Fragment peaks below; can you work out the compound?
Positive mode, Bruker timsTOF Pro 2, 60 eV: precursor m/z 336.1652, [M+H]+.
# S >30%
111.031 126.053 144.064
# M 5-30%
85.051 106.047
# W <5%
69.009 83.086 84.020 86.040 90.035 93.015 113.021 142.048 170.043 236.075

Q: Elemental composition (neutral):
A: C13H20F3N5O2
Q: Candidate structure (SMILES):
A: CN(CC(O)C(F)(F)F)C(=O)Nc1ncn(C2CCCCC2)n1
